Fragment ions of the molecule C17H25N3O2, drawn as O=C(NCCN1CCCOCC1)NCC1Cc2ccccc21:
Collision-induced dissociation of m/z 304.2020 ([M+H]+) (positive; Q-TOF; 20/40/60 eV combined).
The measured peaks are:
# intense [above 30% of base peak]
117.070 [C9H9+], 304.203 [C17H26N3O2+], 171.113 [C8H15N2O2+], 203.118 [C12H15N2O+], 115.055 [C9H7+]
# moderate [5-30%]
145.134 [C7H17N2O+], 128.107 [C7H14NO+], 91.055 [C7H7+]
